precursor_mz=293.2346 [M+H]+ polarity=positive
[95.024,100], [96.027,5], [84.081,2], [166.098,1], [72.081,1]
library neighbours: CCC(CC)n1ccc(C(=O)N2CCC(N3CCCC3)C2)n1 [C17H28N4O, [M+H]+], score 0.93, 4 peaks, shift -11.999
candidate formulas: C14H33N2O2P (-2.2 ppm), C15H33ClN2O (-2.8 ppm), C16H28N4O (+3.5 ppm), C15H32O5 (+8.0 ppm), C9H25FN10 (+8.7 ppm); 7 CHNOPSFCl formulas within 10 ppm
formula: C16H28N4O
groups: amide, tertiary amine, pyrrolidine, pyrazole
smiles: CC(CNC(=O)c1cnn(C(C)(C)C)c1)CN1CCCC1
instrument: Bruker timsTOF Pro 2
collision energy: 60 eV
ccs: 178.7
